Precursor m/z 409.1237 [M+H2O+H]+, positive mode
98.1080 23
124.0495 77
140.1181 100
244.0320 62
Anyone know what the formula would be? C18H23BrN4O. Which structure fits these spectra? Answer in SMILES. c1c(NC(=O)N2CC(Cc3ccccc3Br)C2)nn(C(C)C)c1C. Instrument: Bruker timsTOF Pro 2. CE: 40 eV. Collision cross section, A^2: 191.6.
